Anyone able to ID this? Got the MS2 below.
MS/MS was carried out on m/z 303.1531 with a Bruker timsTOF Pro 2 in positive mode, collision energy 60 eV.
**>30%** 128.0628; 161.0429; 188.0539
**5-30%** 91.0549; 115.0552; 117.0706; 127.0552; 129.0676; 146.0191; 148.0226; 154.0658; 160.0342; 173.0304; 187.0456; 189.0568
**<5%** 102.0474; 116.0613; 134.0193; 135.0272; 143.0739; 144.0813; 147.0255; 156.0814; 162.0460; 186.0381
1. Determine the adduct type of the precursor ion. [M+H]+
2. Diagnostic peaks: 91.0549 = benzyl/tropylium
3. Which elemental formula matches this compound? C17H22N2OS
4. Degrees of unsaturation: 8
5. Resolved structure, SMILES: Cc1ncsc1-c1ccc(CN2CCCC(C)(O)C2)cc1
6. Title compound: 3-methyl-1-{[4-(4-methyl-1,3-thiazol-5-yl)phenyl]methyl}piperidin-3-ol
